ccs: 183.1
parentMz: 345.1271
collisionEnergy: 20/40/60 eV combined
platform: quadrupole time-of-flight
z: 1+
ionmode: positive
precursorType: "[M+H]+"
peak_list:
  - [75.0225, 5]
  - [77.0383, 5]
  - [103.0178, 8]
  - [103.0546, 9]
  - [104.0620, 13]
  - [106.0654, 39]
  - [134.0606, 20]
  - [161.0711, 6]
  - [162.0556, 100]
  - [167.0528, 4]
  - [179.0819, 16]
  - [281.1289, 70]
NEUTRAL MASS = 344.1195
PRECURSOR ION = C18H21N2O3S+
FRAGMENTS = 281.1289 C17H17N2O2+; 162.0556 C9H8NO2+; 106.0654 C7H8N+
DIAGNOSTIC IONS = 77.0383 = phenyl
FORMULA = C18H20N2O3S
RDBE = 10
GROUPS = amide, benzene ring
SMILES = CNC(=O)c1cccc(C(=O)NC(CS(C)=O)c2ccccc2)c1
NAME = N1-(2-methanesulfinyl-1-phenylethyl)-N3-methylbenzene-1,3-dicarboxamide
